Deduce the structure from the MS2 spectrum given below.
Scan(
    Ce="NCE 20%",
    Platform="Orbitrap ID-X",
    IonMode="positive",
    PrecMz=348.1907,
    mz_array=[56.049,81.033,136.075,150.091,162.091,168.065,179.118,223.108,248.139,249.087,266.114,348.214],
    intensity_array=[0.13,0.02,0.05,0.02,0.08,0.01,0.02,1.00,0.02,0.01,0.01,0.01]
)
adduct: [M+H]+
formula: C18H25N3O4
smiles: COc1ccc(N2CC(CNC(=O)NC3CCCCC3)OC2=O)cc1
